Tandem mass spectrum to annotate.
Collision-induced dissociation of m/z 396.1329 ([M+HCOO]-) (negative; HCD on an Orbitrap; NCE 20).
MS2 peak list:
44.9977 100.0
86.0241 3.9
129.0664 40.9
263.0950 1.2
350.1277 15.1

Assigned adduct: [M+HCOO]-. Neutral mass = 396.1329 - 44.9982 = 351.1347 Da.
formula_candidates=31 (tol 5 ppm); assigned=C17H22ClN3O3; error=-0.8 ppm; rdbe=8
Peak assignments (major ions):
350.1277 C17H21ClN3O3-, loss of formic acid from the adduct (CH2O2)
129.0664 C5H9N2O2-, loss of C13H14ClNO3
86.0241 C3H4NO2-, loss of C15H19ClN2O3
Likely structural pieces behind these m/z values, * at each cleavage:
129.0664 *N1CCOC(C(N)=O)C1
The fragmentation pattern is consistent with C1C(C(N)=O)OCCN1C(=O)NCC1(c2ccc(Cl)cc2)CCC1, formula C17H22ClN3O3.
